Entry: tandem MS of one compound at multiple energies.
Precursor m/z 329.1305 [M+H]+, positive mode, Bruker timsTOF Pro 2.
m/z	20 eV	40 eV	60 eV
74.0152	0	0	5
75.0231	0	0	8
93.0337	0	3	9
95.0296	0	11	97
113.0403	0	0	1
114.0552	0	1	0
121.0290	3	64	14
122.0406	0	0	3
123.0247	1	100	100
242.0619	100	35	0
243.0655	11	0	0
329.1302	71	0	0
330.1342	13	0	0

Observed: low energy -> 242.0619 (C14H9FNO2+) base peak; high energy -> 123.0247 (C7H4FO+) base peak.
1. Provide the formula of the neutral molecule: C18H17FN2O3
2. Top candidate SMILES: O=C(Nc1ccc(C(=O)N2CCOCC2)cc1)c1cccc(F)c1
